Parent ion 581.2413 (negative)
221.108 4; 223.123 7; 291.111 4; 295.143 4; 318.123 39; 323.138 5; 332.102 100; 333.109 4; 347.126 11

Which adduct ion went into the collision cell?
[M-H]-
Best-fit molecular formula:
C33H34N4O6
What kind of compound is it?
Pyrroloindoles
What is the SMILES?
c12ccccc1N1C(C)(C)C(CO)C13N1C(=O)C4=Cc5c([nH]c6ccccc56)C(C)(C)C=CN4C(=O)C1(O)C(OC)C23O
Name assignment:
Okaramine D
Which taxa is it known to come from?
Penicillium simplicissimum
Instrument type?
Orbitrap ID-X
CE:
45% (normalized)
